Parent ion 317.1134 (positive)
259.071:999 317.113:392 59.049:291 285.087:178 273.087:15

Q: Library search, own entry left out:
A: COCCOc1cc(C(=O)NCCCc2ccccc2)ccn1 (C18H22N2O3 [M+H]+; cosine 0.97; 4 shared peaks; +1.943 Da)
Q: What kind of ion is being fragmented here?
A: [M+H]+
Q: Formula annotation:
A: C16H16N2O5
Q: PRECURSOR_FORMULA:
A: C16H17N2O5+
Q: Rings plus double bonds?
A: 10
Q: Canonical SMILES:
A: C(=O)(Nc1ccc2c(c1)OCO2)c1ccnc(OCCOC)c1
Q: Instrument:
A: Orbitrap ID-X
Q: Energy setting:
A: 20% (normalized)
